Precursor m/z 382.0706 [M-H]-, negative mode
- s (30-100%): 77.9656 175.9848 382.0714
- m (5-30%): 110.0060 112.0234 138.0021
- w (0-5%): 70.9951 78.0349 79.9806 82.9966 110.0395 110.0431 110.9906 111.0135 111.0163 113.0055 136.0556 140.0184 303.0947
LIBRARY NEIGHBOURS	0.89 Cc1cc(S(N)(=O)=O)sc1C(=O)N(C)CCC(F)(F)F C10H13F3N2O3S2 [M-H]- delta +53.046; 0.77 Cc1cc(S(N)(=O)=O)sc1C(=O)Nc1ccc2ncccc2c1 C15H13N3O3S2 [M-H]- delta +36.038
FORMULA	C16H18FN3O3S2
SMILES	c1ccc(N2CCN(C(=O)c3sc(S(N)(=O)=O)cc3C)CC2)c(F)c1
INSTRUMENT	Bruker timsTOF Pro 2
COLLISION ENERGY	40 eV
CCS	194.5
